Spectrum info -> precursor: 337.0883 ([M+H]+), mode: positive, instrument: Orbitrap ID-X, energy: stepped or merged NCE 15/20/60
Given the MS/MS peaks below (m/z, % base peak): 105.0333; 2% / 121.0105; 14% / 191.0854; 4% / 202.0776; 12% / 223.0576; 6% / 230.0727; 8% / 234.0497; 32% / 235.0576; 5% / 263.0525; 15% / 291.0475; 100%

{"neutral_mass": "336.0820", "precursor_ion": "C20H17O3S+", "fragments": "291.0475 C18H11O2S+; 263.0525 C17H11OS+; 235.0576 C16H11S+; 234.0497 C16H10S+", "neutral_losses": "C2H6O (ethanol) to 291.0475, C3H6O2 (C3H6O2 (methyl acetate or propionic acid)) to 263.0525", "formula": "C20H16O3S", "rdbe": "13", "groups": "ester, benzene ring", "name": "ethyl 2-oxo-4,6-diphenyl-2H-thiopyran-3-carboxylate", "smiles": "CCOC(=O)c1c(-c2ccccc2)cc(-c2ccccc2)sc1=O"}
